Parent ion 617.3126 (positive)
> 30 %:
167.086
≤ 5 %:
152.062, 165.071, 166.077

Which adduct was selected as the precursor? [2M+H]+. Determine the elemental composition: C19H20N2O2. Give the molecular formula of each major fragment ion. 167.086 C13H11+. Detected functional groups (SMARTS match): amide; lactam; benzene ring. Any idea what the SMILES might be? O=C1CCCC(C(=O)NC(c2ccccc2)c2ccccc2)N1. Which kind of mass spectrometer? Bruker timsTOF Pro 2. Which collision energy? 60 eV. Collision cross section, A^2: 241.4.
